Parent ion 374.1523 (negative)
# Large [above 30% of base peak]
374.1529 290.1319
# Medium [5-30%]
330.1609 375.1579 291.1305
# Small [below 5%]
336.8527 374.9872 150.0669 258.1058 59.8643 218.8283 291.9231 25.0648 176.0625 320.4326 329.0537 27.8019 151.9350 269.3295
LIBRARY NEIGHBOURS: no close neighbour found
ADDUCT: [M-H]-
CANDIDATE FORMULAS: C19H22FN3O4 (+0.4 ppm), C11H24ClF2N7O3 (-0.4 ppm), C21H26ClNO3 (-1.5 ppm), C18H27ClFNO4 (-4.5 ppm), C13H29NO9S (+8.7 ppm); 86 CHNOPSFCl formulas within 10 ppm
FORMULA: C19H22FN3O4
NEUTRAL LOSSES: CO2 (carbon dioxide) to 330.1609
GROUPS: carboxylic acid; methoxy; tertiary amine; benzene ring; piperidine; aryl fluoride
SMILES: COC1(c2nc(C3CC3)no2)CCN(Cc2ccc(C(=O)O)cc2F)CC1
INSTRUMENT: Bruker timsTOF Pro 2
COLLISION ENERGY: 20/40/60 eV combined
CCS: 207.0
